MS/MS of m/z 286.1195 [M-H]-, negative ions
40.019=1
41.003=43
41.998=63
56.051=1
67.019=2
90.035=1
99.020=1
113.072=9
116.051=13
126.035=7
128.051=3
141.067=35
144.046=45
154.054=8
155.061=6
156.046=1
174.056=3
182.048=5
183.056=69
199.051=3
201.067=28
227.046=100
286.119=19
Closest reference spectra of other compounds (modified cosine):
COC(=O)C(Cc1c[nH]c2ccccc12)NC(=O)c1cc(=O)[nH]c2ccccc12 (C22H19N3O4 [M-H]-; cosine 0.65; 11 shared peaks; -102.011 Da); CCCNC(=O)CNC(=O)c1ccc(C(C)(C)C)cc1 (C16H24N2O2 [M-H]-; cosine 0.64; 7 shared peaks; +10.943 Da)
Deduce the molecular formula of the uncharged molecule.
C15H17N3O3
Propose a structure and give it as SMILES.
CC(C)NC(=O)CNC(=O)c1ccnc(-c2ccco2)c1
Which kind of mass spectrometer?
Orbitrap ID-X, MSn scans merged into one pseudo-MS2
Collision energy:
merged NCE 20/30/40/60
